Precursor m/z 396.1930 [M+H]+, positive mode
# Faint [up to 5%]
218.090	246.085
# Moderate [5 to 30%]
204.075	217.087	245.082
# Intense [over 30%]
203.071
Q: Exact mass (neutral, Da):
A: 395.1845
Q: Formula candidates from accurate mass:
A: C22H25N3O4 (+3.1 ppm), C17H26ClN7O2 (+5.2 ppm), C23H26FN3S (+6.5 ppm); 82 CHNOPSFCl formulas within 10 ppm
Q: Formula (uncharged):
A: C22H25N3O4
Q: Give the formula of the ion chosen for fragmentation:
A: C22H26N3O4+
Q: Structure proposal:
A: COc1ccc2c(C)c(CCC(=O)N3CCCCC3c3cn[nH]c3)c(=O)oc2c1
Q: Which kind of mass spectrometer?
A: Bruker timsTOF Pro 2
Q: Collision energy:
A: 40 eV
Q: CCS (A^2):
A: 198.3
